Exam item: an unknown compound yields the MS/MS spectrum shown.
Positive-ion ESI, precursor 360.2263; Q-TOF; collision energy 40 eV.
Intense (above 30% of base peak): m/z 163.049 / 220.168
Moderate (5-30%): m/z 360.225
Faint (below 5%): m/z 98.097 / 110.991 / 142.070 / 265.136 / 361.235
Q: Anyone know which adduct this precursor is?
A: [M+Na]+
Q: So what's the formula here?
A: C18H31N3O3
Q: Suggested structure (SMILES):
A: CC1CCC(N(CC2CCCO2)C(=O)NC2CCN(C)C2=O)CC1
